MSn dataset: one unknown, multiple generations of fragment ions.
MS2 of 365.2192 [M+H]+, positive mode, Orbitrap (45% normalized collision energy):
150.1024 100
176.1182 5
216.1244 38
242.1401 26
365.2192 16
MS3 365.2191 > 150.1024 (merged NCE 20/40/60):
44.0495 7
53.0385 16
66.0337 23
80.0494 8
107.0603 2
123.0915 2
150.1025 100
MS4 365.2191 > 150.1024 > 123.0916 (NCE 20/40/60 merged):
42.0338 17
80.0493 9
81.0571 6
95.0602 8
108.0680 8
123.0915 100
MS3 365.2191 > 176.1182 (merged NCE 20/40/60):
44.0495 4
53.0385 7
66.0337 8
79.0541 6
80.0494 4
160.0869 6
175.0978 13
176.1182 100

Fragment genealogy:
C19H25N8+ -(C11H13N5)-> C8H12N3+ -(CHN)-> C7H11N2+
C19H25N8+ -(C9H11N5)-> C10H14N3+
Q: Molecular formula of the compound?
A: C19H24N8
Q: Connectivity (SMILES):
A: Cc1cc(C)n(-c2cc(N3CCN(c4ncnc(C)c4C)CC3)ncn2)n1
Q: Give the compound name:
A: 4-(3,5-dimethyl-1H-pyrazol-1-yl)-6-[4-(5,6-dimethylpyrimidin-4-yl)piperazin-1-yl]pyrimidine
